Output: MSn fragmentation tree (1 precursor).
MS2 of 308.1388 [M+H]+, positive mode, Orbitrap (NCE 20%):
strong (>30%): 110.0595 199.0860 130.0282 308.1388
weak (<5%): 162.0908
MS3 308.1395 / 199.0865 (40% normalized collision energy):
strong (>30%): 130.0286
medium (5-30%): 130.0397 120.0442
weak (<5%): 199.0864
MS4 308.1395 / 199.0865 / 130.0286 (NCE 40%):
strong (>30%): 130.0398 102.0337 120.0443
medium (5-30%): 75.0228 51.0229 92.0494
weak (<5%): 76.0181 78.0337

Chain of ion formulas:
C18H18N3O2+, minus C6H7NO gives C12H11N2O+, minus C4H7N gives C8H4NO+
What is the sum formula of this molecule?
C18H17N3O2
What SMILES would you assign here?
Cc1cccc(OC2CCN(C(=O)c3ccc(C#N)cc3)C2)n1
